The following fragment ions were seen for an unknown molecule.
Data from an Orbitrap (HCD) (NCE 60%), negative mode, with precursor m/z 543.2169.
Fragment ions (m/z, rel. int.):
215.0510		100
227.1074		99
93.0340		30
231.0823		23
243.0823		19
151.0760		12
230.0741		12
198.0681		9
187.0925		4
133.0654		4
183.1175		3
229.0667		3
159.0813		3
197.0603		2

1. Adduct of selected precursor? [M-H]-
2. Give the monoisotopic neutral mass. 544.2261
3. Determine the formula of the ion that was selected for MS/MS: C33H32FO6-
4. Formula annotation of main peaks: 243.0823 C15H12FO2-; 231.0823 C14H12FO2-; 227.1074 C15H15O2-; 215.0510 C13H8FO2-; 93.0340 C6H5O-
5. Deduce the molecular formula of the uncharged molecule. C33H33FO6
6. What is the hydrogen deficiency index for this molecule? 17
7. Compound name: Etalocib
8. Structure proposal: CCCc1c(OCCCOc2cc(O)c(-c3ccc(F)cc3)cc2CC)cccc1Oc1ccccc1C(=O)O
